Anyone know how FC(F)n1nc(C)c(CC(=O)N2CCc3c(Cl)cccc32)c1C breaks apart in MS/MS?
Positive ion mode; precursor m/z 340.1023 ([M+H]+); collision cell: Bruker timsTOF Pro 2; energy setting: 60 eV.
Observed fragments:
# large (> 30 %)
109.077
# medium (5–30 %)
98.041,118.066,119.072 [C8H9N+],139.068,159.073 [C7H9F2N2+],162.011,196.100
CCS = 181.9
